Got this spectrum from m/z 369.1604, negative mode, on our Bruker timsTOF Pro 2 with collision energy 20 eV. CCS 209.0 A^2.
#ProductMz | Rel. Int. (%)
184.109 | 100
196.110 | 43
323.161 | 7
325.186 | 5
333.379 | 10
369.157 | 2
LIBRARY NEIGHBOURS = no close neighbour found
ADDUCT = [M+HCOO]-
FORMULA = C15H24N4O2S
FRAGMENTS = 196.110 C9H14N3O2-; 184.109 C8H14N3O2-
SMILES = CC(=O)N1CCC(NC(=O)NCC(C)c2nc(C)cs2)CC1
